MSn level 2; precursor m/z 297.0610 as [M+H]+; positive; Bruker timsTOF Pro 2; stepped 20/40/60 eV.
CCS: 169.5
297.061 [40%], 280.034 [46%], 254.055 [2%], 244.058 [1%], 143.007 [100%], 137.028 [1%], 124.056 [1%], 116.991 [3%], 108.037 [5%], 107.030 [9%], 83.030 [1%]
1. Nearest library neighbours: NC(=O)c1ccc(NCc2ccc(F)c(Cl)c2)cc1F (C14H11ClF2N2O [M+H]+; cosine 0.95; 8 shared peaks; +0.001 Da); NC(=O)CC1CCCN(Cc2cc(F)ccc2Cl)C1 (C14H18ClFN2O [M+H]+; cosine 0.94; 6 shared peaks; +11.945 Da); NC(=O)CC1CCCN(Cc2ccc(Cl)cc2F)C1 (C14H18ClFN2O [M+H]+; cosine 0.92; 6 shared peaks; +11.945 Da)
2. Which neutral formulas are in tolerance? C11H12ClF3N2O2 (-0.7 ppm), C14H11ClF2N2O (+3.1 ppm), C10H17Cl2F3O2 (-6.9 ppm); 57 CHNOPSFCl formulas within 10 ppm
3. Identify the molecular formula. C14H11ClF2N2O
4. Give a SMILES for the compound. NC(=O)c1ccc(NCc2ccc(Cl)c(F)c2)cc1F
5. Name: 4-{[(4-chloro-3-fluorophenyl)methyl]amino}-2-fluorobenzamide
